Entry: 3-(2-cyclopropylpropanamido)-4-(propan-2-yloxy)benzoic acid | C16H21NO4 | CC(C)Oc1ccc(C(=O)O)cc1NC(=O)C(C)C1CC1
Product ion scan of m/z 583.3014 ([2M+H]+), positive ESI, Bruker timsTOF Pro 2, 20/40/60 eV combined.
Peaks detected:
152.0353|27,178.0869|65,206.1190|17,250.1083|100,292.1532|70
